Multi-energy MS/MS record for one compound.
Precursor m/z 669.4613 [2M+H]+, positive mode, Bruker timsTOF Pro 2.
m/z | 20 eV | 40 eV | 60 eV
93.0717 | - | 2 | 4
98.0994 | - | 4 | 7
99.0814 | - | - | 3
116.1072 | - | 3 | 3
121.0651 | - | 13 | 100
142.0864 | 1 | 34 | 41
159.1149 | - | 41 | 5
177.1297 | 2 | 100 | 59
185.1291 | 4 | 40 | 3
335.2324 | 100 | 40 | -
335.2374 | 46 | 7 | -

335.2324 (C19H31N2O3+) dominates at low energy and 121.0651 (C8H9O+) at high energy.
1. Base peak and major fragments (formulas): 335.2324 C19H31N2O3+, 185.1291 C9H17N2O2+, 177.1297 C12H17O+, 142.0864 C7H12NO2+, 121.0651 C8H9O+
2. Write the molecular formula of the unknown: C19H30N2O3
3. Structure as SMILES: C(C)(O)C1CCN(C(=O)NC(C)c2ccc(OCC(C)C)cc2)C1
